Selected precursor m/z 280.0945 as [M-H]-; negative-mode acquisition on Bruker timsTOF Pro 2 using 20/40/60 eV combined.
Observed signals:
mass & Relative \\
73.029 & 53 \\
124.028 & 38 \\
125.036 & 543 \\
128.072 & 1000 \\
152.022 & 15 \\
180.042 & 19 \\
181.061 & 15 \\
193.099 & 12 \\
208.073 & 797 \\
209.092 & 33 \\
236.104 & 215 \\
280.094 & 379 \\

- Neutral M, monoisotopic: 281.1012
- Molecular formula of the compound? C12H15N3O5
- SMILES: CC(C(=O)O)N(C(=O)c1c[nH]c(=O)n(C)c1=O)C1CC1
- Compound: 2-[N-cyclopropyl-1-(3-methyl-2,4-dioxo-1,2,3,4-tetrahydropyrimidin-5-yl)formamido]propanoic acid
